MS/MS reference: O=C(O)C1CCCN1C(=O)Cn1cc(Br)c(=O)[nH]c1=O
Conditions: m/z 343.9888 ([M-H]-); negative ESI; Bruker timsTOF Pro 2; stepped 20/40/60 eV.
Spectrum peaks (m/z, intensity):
strong (>30%): 188.9307 [C4H2BrN2O2-]
medium (5-30%): 78.9196 [Br-] 228.9254 [C6H2BrN2O3-]
weak (<5%): 343.9875 [C11H11BrN3O5-]
CCS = 167.0
